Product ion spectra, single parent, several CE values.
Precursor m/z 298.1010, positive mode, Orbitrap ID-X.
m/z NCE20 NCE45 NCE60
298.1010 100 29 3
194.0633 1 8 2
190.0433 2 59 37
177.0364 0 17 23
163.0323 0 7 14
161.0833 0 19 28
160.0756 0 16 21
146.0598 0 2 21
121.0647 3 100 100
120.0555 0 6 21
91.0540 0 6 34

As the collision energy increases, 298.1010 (C16H16N3OS+) gives way to 121.0647 (C8H9O+) as the dominant ion.
Adduct	[M+H]+
Formula	C16H15N3OS
Smiles	COc1cccc(Cc2csc(Nc3ccccn3)n2)c1
